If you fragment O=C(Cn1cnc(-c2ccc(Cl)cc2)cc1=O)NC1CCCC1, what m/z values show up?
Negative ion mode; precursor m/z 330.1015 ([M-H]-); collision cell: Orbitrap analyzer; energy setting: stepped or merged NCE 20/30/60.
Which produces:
strong (>30%): 219.033 [C11H8ClN2O-]
medium (5-30%): 41.998 [CNO-] 237.043 330.099
weak (<5%): 176.027 177.022 [C9H6ClN2-] 205.016 [C10H6ClN2O-]
